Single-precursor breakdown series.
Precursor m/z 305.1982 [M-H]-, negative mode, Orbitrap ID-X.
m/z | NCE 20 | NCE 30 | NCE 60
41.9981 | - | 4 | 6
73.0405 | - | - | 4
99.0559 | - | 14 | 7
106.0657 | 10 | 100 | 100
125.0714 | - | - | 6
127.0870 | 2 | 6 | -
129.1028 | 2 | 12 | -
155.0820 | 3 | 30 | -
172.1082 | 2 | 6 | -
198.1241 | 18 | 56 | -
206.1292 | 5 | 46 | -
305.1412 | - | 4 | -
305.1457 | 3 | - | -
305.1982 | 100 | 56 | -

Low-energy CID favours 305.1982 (C16H25N4O2-), whereas high-energy CID favours 106.0657 (C7H8N-).
Label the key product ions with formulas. 206.1292 C11H16N3O-, 198.1241 C9H16N3O2-, 155.0820 C7H11N2O2-, 129.1028 C6H13N2O-, 106.0657 C7H8N-, 99.0559 C4H7N2O-. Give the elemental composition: C16H26N4O2. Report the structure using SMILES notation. CC(C)C(N)C(=O)NCC(=O)NCCN(C)c1ccccc1.
